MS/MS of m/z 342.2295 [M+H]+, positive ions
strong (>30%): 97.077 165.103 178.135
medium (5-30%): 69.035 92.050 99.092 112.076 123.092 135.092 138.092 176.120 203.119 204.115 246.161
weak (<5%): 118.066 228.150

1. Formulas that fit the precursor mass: C16H28FN5O2 (-1.4 ppm), C19H27N5O (+1.9 ppm), C16H33F2NO2S (+6.5 ppm), C19H32FNOS (+9.8 ppm); 18 CHNOPSFCl formulas within 10 ppm
2. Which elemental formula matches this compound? C19H27N5O
3. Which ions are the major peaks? 178.135 C10H16N3+; 165.103 C9H13N2O+; 97.077 C5H9N2+
4. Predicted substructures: amide, tertiary amine, pyridine, piperazine, pyrazole
5. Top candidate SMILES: Cc1cc(C)n(C(C)CC(=O)N2CCN(Cc3ccccn3)CC2)n1
6. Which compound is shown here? 3-(3,5-dimethyl-1H-pyrazol-1-yl)-1-{4-[(pyridin-2-yl)methyl]piperazin-1-yl}butan-1-one
7. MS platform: Bruker timsTOF Pro 2
8. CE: 40 eV
9. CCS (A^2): 188.6
